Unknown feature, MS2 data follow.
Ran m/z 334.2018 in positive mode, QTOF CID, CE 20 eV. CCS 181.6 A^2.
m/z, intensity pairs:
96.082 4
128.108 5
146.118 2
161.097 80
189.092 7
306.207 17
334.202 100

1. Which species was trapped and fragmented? [M+H]+
2. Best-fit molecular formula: C19H27NO4
3. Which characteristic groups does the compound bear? amide; alcohol; methoxy; benzene ring; pyrrolidine
4. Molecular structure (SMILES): COCC1(CO)CCN(C(=O)C2(c3ccc(C)c(OC)c3)CC2)C1
5. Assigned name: {1-[1-(3-methoxy-4-methylphenyl)cyclopropanecarbonyl]-3-(methoxymethyl)pyrrolidin-3-yl}methanol
